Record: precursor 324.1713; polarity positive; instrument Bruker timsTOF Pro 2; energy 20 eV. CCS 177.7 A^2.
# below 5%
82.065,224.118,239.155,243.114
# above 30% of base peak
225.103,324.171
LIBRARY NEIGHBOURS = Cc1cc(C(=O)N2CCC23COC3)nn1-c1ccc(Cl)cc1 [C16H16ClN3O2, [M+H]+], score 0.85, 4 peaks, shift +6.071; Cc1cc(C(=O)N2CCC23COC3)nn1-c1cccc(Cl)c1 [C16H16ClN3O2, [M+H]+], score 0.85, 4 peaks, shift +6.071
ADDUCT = [M+H]+
CANDIDATE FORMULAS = C19H21N3O2 (+2.0 ppm), C18H26ClNO2 (-3.7 ppm), C16H22F5N (-10.0 ppm); 28 CHNOPSFCl formulas within 10 ppm
FORMULA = C19H21N3O2
GROUPS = amide, benzene ring, morpholine, pyrazole
SMILES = Cc1ccccc1-n1nc(C(=O)N2C3COCC2C3)c2c1CCC2
